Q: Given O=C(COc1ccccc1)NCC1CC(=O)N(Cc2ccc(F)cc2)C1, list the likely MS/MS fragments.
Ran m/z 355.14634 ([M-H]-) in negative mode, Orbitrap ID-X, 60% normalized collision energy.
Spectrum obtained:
41.99798|5% CNO-
81.02134|6% C4H3NO-
92.04989|47% C6H6N-
93.03390|100% C6H5O-
132.08096|5%
134.02405|24%
294.04611|10%
